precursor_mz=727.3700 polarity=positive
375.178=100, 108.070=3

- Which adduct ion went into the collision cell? [2M+Na]+
- Neutral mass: 352.1899
- Proposed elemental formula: C20H24N4O2
- Fragment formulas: 108.070 C6H8N2+
- Functional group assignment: amide; urea; benzene ring; pyridine; piperidine
- SMILES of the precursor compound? c1cncc(-c2ccc(C(C)NC(=O)C3CCCN(C(N)=O)C3)cc2)c1
- Instrument: Bruker timsTOF Pro 2
- Which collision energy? 40 eV
- Collision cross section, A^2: 256.6
